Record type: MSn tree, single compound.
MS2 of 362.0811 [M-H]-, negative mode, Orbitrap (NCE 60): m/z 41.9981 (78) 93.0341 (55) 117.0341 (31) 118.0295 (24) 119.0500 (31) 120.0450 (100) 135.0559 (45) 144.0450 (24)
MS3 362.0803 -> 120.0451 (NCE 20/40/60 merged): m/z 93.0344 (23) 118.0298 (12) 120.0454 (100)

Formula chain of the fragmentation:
C16H16N3O5S- -(C9H10N2O4S)-> C7H6NO-
formula	C16H17N3O5S
class	Lactams / Beta lactams
name	cefadroxil
smiles	CC1=C(C(=O)O)N2C(=O)C(NC(=O)C(N)c3ccc(O)cc3)C2SC1
